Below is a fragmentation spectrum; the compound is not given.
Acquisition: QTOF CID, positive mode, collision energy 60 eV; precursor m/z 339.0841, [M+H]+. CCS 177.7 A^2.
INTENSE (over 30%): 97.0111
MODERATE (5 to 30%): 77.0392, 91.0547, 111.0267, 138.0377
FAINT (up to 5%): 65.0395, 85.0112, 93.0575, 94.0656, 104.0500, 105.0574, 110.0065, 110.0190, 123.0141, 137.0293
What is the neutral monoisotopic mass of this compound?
338.0759
Peak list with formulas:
138.0377 C7H8NS+, 111.0267 C6H7S+, 110.0190 C6H6S+, 91.0547 C7H7+, 77.0392 C6H5+
Annotate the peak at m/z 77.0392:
C6H5+
Any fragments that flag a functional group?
77.0392 = phenyl
What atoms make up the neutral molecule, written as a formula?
C15H18N2O3S2
Double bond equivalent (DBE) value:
8
Groups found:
methoxy, sulfonamide, benzene ring, thiazole
Propose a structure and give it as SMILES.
COc1ccc(C)cc1S(=O)(=O)NCc1nc(C2CC2)cs1
